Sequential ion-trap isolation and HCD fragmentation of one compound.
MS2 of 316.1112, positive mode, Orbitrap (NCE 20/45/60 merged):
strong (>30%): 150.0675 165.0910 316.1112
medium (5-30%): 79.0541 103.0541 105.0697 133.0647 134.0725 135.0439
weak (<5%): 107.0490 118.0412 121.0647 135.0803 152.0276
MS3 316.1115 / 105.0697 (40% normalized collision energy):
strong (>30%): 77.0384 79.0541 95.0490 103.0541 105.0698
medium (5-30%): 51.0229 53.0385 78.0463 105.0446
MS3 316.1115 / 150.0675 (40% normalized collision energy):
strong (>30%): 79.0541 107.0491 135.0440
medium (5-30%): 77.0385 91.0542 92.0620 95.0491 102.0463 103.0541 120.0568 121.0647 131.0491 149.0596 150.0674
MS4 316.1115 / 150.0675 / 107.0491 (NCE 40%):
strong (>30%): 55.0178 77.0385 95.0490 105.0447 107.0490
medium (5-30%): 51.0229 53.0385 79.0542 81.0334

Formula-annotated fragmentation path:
C16H18N3O2S+, minus C8H9N3O2S gives C8H9+
C16H18N3O2S+, minus C7H8N3S gives C9H10O2+, minus C2H3O gives C7H7O+
Which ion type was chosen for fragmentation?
[M+H]+
Elemental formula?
C16H17N3O2S
Propose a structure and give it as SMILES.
COc1ccc(CCNc2ncnc3sccc23)cc1OC
Identify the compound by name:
N-[2-(3,4-dimethoxyphenyl)ethyl]thieno[2,3-d]pyrimidin-4-amine
